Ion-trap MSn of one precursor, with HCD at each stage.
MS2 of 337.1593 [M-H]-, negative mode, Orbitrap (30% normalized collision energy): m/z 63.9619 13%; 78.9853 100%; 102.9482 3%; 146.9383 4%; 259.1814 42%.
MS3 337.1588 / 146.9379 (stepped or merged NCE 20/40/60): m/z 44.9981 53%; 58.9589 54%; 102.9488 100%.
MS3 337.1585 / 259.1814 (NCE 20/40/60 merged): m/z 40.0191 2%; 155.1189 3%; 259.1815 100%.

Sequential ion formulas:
C17H25N2O3S-, minus CH2O2S gives C16H23N2O-
1. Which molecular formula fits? C17H26N2O3S
2. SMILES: CC(NC(=O)CN(C1CCCCC1)S(C)(=O)=O)c1ccccc1
